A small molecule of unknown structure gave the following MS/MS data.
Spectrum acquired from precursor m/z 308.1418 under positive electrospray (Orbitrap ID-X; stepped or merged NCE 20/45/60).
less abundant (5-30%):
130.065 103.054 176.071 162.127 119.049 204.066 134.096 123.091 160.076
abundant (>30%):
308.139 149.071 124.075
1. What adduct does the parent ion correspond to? [M+H]+
2. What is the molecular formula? C15H21N3O2S
3. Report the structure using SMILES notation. Cc1nc(-c2c[nH]c(C(=O)NC(C)(C)C(C)(C)O)c2)cs1
